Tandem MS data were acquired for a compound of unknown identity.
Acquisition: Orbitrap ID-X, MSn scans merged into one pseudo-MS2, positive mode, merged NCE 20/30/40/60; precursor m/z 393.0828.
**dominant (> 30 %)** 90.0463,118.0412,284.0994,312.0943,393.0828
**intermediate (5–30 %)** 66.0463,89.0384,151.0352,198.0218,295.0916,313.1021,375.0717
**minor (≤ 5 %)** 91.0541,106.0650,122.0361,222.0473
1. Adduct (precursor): [M+H]+
2. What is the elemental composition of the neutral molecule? C17H14F2N4O3S
3. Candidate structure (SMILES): c1(F)cc(F)cc(-c2cc(NC(=O)c3ccc(CS(N)(=O)=O)cc3)n[nH]2)c1
